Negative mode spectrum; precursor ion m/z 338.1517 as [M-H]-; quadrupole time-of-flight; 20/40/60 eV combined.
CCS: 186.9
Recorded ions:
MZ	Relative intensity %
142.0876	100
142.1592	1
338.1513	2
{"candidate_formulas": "C16H22FN3O4 (-1.4 ppm), C19H21N3O3 (+2.0 ppm), C16H28ClF2NS (-2.7 ppm), C12H26N3O6P (+9.0 ppm); 45 CHNOPSFCl formulas within 10 ppm", "formula": "C19H21N3O3", "fragments": "142.0876 C7H12NO2-", "rdbe": "11", "smiles": "O=C(O)CC1CCCN(C(=O)Nc2ccnc(-c3ccccc3)c2)C1"}
